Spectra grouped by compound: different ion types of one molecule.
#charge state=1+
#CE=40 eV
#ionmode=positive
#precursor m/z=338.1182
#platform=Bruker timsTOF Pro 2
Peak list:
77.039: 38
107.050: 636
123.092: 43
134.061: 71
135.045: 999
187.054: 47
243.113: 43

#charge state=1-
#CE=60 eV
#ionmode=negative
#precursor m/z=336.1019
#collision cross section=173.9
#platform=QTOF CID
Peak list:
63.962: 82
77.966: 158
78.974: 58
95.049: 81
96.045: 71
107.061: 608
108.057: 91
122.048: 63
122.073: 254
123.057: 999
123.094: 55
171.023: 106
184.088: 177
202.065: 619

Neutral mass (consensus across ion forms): 337.1109 from 338.1182 as [M+H]+, 337.1092 from 336.1019 as [M-H]-
{"formula": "C15H19N3O4S", "fragments": "from the [M+H]+ precursor, 135.045 C8H7O2+; 134.061 C8H8NO+; 123.092 C7H11N2+; 107.050 C7H7O+; 77.039 C6H5+", "smiles": "CC(C)c1nc(S(=O)(=O)NCc2ccc(C(=O)O)cc2)cn1C"}
